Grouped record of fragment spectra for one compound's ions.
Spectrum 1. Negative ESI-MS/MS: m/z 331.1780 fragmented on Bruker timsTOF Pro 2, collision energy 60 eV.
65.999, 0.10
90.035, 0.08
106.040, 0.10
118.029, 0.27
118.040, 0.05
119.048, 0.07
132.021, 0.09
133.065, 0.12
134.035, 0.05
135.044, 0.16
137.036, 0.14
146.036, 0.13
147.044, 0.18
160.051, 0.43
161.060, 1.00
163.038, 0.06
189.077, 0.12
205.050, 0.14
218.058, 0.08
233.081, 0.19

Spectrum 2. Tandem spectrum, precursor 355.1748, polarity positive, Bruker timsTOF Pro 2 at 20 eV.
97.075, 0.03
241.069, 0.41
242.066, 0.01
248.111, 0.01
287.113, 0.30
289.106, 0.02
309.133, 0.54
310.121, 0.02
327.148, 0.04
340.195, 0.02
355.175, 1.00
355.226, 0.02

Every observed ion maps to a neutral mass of 332.1853 from 331.1780 as [M-H]-, 332.1856 from 355.1748 as [M+Na]+.
Formula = C17H24N4O3
Fragments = from the [M-H]- precursor, 218.058 C10H8N3O3-, 189.077 C9H9N4O-, 160.051 C8H6N3O-, 146.036 C7H4N3O-, 118.040 C6H4N3-
Smiles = CCOC(=O)c1c(C)nn2c(=O)cc(CN(C)C(C)C3CC3)[nH]c12
